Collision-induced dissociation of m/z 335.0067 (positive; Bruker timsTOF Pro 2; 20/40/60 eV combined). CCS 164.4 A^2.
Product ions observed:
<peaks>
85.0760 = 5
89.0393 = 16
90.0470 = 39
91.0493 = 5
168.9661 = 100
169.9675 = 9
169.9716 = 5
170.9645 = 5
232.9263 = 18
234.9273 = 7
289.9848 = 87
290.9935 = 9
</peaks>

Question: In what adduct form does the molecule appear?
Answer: [M+H]+
Question: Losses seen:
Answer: CH3NO (formamide (or NH3 + CO)) to 289.9848
Question: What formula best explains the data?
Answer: C11H15BrN2O3S
Question: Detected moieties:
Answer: amide; sulfonamide; benzene ring; aryl bromide
Question: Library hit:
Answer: 2-(N-ethyl-3-bromo-5-methylbenzenesulfonamido)acetamide
Question: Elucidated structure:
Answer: CCN(CC(N)=O)S(=O)(=O)c1cc(C)cc(Br)c1
